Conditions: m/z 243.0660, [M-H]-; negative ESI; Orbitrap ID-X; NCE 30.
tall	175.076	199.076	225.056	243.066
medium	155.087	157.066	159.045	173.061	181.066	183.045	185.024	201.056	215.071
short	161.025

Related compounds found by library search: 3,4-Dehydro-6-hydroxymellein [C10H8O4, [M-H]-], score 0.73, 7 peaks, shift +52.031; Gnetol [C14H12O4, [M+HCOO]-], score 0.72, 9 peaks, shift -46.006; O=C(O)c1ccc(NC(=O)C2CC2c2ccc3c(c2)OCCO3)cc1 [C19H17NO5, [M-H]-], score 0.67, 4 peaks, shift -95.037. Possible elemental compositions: C12H14F2OS (-0.3 ppm), C14H12O4 (-1.2 ppm), C15H13FS (+4.4 ppm), C9H15F3O2S (-5.0 ppm); 11 CHNOPSFCl formulas within 5 ppm. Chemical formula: C14H12O4. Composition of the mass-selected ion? C14H11O4-. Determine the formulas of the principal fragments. 225.056 C14H9O3-; 215.071 C13H11O3-; 199.076 C13H11O2-; 181.066 C13H9O-. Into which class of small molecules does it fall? Phenylpropanoids and polyketides > Stilbenes. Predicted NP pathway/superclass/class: Shikimates and Phenylpropanoids > Stilbenoids > Monomeric stilbenes. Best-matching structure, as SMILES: c1c(O)cc(O)cc1C=Cc1ccc(O)cc1O. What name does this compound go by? Oxyresveratrol.
